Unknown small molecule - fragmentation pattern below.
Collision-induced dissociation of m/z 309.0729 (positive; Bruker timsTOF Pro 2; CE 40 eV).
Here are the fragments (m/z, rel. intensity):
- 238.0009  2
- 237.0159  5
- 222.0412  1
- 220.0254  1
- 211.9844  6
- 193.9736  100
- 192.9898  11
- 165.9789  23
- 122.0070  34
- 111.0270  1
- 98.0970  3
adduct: [M+H]+
neutral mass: 308.0653
precursor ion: C14H17N2O2S2+
fragments: 237.0159 C10H9N2OS2+; 193.9736 C8H4NOS2+; 192.9898 C8H5N2S2+; 165.9789 C7H4NS2+; 98.0970 C6H12N+
formula: C14H16N2O2S2
rdbe: 8
groups: amide, morpholine, thiophene, thiazole
smiles: CC1(C)CN(C(=O)c2csc(-c3cccs3)n2)CCO1
name: 2,2-dimethyl-4-[2-(thiophen-2-yl)-1,3-thiazole-4-carbonyl]morpholine
